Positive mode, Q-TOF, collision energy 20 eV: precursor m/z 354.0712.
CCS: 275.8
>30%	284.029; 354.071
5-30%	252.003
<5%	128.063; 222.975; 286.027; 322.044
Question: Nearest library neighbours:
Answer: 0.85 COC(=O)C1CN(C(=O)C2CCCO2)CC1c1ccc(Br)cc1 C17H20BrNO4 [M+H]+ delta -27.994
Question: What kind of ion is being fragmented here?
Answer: [M+H]+
Question: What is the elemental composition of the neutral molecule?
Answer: C16H20BrNO3
Question: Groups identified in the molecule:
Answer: ester, amide, methoxy, benzene ring, pyrrolidine, aryl bromide
Question: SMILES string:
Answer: CCCC(=O)N1CC(C(=O)OC)C(c2ccc(Br)cc2)C1
